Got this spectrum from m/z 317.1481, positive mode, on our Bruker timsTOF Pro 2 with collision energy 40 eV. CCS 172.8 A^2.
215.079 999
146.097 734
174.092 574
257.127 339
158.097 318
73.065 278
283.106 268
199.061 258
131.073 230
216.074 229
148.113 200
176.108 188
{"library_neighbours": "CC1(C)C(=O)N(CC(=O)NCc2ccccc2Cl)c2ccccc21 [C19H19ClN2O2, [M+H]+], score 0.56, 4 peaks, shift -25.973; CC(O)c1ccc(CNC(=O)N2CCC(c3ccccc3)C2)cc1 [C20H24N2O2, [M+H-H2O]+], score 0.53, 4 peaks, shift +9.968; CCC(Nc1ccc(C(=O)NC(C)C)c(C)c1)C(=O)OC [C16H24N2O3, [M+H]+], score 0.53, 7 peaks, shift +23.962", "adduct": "[M+H]+", "formula": "C15H19F3N2O2", "fragments": "283.106 C14H14F3N2O+, 257.127 C13H16F3N2+, 215.079 C10H10F3N2+, 199.061 C10H8F3N+, 174.092 C11H12NO+, 158.097 C11H12N+, 146.097 C10H12N+, 73.065 C4H9O+", "smiles": "COC(C)(C)C(=O)Nc1cccc2c1CN(CC(F)(F)F)C2"}
